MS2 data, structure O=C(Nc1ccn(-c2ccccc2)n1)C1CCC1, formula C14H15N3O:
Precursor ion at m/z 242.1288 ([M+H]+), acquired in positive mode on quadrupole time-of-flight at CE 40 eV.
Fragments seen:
x <- c(104.050, 106.066, 116.050, 118.066, 119.062, 133.077, 143.061, 159.079, 160.087, 170.072, 196.087, 224.119)
i <- c(139, 160, 317, 206, 139, 232, 337, 113, 1000, 180, 884, 117)
Ion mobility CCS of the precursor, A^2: 159.1
